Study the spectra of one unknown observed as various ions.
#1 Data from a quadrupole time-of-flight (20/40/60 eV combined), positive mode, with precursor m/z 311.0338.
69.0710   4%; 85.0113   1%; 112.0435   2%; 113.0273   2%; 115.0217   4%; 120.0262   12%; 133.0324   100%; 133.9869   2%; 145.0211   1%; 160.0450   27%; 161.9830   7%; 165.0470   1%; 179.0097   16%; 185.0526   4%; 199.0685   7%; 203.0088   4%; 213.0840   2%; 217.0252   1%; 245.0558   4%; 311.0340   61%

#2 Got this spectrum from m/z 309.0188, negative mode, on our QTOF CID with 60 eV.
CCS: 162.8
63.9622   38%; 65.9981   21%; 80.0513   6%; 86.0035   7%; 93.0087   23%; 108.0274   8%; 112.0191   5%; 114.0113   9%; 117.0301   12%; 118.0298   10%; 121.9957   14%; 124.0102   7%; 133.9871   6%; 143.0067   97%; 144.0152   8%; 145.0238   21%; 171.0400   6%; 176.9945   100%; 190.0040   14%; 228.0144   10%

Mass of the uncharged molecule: 310.0265 from 311.0338 as [M+H]+, 310.0261 from 309.0188 as [M-H]-.
FORMULA	C10H12F2N2O3S2
FRAGMENTS	from the [M-H]- precursor, 176.9945 C5H3F2N2OS-; 145.0238 C5H6FN2S-; 143.0067 C5HF2N2O-; 93.0087 C4HN2O-; 63.9622 O2S-
SMILES	O=S1(=O)CC(CCSc2nc(O)cc(C(F)F)n2)C1
NAME	3-(2-{[4-(difluoromethyl)-6-hydroxypyrimidin-2-yl]sulfanyl}ethyl)-1lambda6-thietane-1,1-dione
